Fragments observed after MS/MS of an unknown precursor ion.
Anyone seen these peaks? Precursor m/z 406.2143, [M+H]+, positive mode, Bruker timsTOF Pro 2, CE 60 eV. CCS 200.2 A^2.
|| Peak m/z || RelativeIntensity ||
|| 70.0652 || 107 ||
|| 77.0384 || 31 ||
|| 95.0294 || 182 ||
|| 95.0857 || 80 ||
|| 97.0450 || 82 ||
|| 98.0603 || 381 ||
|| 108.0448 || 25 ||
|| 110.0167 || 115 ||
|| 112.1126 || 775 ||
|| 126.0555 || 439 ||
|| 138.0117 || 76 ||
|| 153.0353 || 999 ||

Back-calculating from [M+H]+, 406.2143 - 1.0073 yields a neutral mass of 405.2070 Da.
Of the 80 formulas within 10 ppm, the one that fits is C21H28FN3O4 (+1.6 ppm, RDBE 9).
Working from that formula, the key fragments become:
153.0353 C8H6FO2+, loss of C13H23N3O2
126.0555 C6H8NO2+, loss of C15H21FN2O2
112.1126 C7H14N+, loss of C14H15FN2O4
98.0603 C5H8NO+, loss of C16H21FN2O3
97.0450 C6H6F+, loss of C15H23N3O4
95.0294 C6H4F+, loss of C15H25N3O4
70.0652 C4H8N+, loss of C17H21FN2O4; pyrrolinium (proline/pyrrolidine immonium)
Bond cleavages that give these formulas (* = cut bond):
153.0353 *C(=O)c1cc(F)ccc1OC
126.0555 *C(=O)CC1CCNC1=O
112.1126 *C1CN(*)CC(C)(C)C1
98.0603 *CC1CCNC1=O
Answer: N-{5,5-dimethyl-1-[2-(2-oxopyrrolidin-3-yl)acetyl]piperidin-3-yl}-5-fluoro-2-methoxybenzamide; C21H28FN3O4; C(C(=O)N1CC(NC(=O)c2cc(F)ccc2OC)CC(C)(C)C1)C1CCNC1=O
